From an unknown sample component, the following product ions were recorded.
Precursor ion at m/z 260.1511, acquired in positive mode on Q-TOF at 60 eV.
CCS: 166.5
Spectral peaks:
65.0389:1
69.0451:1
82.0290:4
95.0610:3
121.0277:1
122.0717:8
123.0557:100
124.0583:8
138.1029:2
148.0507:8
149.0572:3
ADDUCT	[M+H]+
FORMULA	C13H17N5O
SMILES	Cc1c(C(=O)Nc2cnc(C(C)C)nc2)cnn1C
